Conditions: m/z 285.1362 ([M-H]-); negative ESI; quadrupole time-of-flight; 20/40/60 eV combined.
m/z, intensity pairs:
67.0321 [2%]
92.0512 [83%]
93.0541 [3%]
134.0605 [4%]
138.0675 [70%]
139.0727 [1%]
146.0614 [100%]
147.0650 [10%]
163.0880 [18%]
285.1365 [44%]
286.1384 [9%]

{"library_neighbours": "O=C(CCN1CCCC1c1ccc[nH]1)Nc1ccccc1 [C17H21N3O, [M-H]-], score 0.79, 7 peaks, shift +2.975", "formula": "C15H18N4O2", "fragments": "163.0880 C9H11N2O-, 146.0614 C9H8NO-, 138.0675 C6H8N3O-, 134.0605 C8H8NO-, 92.0512 C6H6N-", "smiles": "CC(C(=O)NCCC(=O)Nc1ccccc1)n1cccn1"}
